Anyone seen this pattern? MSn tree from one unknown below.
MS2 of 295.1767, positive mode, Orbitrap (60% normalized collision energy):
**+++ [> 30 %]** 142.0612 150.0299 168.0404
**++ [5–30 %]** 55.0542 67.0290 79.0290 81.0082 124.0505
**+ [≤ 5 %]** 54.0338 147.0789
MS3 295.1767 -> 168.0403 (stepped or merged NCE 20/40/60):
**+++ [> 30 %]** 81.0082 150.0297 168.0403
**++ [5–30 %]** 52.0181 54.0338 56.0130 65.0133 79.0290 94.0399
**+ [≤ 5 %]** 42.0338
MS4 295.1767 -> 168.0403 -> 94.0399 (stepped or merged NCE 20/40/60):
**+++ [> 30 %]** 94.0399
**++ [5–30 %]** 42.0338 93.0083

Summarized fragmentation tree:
C14H23N4O3+ -(C8H17N)-> C6H6N3O3+ -(C2H2O3)-> C4H4N3+
Question: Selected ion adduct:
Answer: [M+H]+
Question: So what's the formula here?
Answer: C14H22N4O3
Question: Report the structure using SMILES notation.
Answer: COC(=O)c1cc(NC(=O)NCC2(C(C)C)CC2)n(C)n1
Question: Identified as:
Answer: methyl 1-methyl-5-[({[1-(propan-2-yl)cyclopropyl]methyl}carbamoyl)amino]-1H-pyrazole-3-carboxylate
